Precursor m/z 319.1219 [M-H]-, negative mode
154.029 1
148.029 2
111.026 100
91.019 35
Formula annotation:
C15H17FN4O3
Which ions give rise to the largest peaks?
111.026 C6H4FO-; 91.019 C6H3O-
Structural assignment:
Cc1noc(CN2CCN(C(=O)c3c(O)cccc3F)CC2)n1
Which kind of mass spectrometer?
Bruker timsTOF Pro 2
CE:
60 eV
Collision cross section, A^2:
178.7
